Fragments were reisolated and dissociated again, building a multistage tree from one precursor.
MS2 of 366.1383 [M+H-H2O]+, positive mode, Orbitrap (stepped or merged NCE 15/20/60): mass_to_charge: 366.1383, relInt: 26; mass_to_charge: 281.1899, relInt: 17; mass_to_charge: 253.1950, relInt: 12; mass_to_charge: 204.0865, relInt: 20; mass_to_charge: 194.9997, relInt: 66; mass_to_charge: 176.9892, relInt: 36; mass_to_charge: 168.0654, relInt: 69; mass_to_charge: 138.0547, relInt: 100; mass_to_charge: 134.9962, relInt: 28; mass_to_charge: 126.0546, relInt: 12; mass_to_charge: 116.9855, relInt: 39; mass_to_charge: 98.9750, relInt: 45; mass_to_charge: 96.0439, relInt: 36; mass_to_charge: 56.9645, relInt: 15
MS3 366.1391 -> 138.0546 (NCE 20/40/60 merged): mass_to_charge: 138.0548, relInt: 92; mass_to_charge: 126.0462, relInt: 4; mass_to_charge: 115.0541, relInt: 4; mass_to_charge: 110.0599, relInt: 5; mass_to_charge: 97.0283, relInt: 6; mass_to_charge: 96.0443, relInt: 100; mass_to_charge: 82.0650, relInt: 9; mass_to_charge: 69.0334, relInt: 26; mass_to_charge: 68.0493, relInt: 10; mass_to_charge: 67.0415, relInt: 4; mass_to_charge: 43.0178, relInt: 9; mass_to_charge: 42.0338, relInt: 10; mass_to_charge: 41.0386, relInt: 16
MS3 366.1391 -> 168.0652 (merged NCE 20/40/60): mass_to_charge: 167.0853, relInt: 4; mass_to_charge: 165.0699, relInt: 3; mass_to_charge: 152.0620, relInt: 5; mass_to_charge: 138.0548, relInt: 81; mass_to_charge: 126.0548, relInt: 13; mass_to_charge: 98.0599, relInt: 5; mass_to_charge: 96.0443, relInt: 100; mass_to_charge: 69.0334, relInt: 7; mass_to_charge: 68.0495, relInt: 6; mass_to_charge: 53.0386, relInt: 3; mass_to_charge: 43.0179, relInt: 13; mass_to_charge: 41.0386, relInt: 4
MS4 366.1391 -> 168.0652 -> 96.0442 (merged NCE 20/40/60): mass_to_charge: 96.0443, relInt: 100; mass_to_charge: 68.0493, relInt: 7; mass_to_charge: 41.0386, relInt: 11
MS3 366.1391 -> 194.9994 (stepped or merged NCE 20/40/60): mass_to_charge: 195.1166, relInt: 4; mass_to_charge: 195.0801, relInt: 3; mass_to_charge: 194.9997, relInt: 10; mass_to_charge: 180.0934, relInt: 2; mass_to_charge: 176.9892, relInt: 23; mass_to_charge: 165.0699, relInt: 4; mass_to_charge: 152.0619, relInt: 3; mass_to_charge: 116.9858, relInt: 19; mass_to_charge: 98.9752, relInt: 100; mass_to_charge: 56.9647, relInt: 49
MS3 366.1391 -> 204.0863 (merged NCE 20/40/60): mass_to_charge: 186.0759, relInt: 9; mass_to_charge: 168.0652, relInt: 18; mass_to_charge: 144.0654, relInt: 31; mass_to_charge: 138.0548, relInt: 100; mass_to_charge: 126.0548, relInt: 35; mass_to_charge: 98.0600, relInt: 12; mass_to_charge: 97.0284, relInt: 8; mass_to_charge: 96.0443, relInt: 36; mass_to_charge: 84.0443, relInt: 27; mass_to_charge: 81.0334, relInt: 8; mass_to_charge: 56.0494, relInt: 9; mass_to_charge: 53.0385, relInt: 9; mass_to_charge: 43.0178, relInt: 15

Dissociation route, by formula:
C14H24NO10+ -(C7H16O8)-> C7H8NO2+
C14H24NO10+ -(C6H14O7)-> C8H10NO3+ -(C3H4O2)-> C5H6NO+
C14H24NO10+ -(C6H10O5)-> C8H14NO5+
Q: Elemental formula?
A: C14H25NO11
Q: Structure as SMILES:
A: CC(=O)NC1C(O)OC(CO)C(OC2OC(CO)C(O)C(O)C2O)C1O
Q: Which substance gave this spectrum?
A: N-acetyllactosamine
